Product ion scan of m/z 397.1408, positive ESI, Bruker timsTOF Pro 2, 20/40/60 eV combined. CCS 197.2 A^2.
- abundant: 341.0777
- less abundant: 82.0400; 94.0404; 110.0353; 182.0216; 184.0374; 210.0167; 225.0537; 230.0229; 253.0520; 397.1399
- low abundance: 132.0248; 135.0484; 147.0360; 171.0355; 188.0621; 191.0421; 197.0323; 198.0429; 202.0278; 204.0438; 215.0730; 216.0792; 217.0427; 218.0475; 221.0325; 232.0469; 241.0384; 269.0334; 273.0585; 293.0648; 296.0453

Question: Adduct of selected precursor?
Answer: [M+H]+
Question: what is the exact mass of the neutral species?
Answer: 396.1322
Question: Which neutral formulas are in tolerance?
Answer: C13H22ClFN6O5 (+2.8 ppm), C17H16F4N6O (+3.4 ppm), C26H20O4 (-6.7 ppm), C16H20F4N2O5 (+6.8 ppm), C14H23F2N4O5P (-9.8 ppm); 164 CHNOPSFCl formulas within 10 ppm
Question: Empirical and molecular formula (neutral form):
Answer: C17H16F4N6O
Question: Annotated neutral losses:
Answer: C4H8 (butene) to 341.0777
Question: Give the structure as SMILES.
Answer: CC(C)(C)n1cc(NC(=O)c2nnn(-c3ccc(F)cc3)c2C(F)(F)F)cn1
Question: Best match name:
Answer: N-(1-tert-butyl-1H-pyrazol-4-yl)-1-(4-fluorophenyl)-5-(trifluoromethyl)-1H-1,2,3-triazole-4-carboxamide
